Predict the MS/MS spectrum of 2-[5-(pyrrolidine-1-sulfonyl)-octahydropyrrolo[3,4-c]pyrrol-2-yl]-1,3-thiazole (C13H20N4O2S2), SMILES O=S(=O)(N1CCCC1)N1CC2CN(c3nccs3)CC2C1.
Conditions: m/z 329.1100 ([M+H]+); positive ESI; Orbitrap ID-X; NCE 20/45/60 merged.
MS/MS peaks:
m/e;Intensity;label
329.1100;999;C13H21N4O2S2+
258.0365;41;C9H12N3O2S2+
209.0861;34;
194.0746;39;C9H12N3S+
182.0751;37;C8H12N3S+
151.0323;155;C7H7N2S+
127.0323;144;C5H7N2S+
115.0323;56;C4H7N2S+
113.0166;43;C4H5N2S+
99.0135;35;C4H5NS+
95.0727;32;C6H9N+
94.0649;49;C6H8N+
82.0649;70;C5H8N+
80.0492;34;C5H6N+
70.0649;32;C4H8N+
44.0494;120;C2H6N+
